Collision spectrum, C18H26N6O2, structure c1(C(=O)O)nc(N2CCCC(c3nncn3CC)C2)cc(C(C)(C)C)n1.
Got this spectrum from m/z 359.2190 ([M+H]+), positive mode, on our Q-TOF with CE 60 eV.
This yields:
30-100%: [136.087 164.119 202.134 203.141 190.134 218.166]
5-30%: [188.119 175.111 299.199 122.073 150.103 121.064]
CCS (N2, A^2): 186.9
